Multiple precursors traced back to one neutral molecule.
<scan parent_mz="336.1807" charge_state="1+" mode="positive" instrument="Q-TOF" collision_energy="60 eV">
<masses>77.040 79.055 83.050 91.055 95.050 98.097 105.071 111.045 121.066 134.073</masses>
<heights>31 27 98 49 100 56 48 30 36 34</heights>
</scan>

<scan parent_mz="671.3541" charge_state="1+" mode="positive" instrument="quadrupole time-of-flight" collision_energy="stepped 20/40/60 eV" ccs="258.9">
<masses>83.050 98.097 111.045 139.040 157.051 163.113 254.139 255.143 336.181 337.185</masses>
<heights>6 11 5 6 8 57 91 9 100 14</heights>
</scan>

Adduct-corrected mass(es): 335.1734 from 336.1807 as [M+H]+; 335.1734 from 671.3541 as [2M+H]+.
1. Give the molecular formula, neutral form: C18H25NO5
2. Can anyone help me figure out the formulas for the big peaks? from the [2M+H]+ precursor, 336.181 C18H26NO5+; 254.139 C13H20NO4+; 163.113 C11H15O+; 157.051 C7H9O4+; 98.097 C6H12N+
3. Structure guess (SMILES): Cc1ccc(C2CC(C)CCN2C(=O)C2=CC(O)C(O)C(O)C2)o1
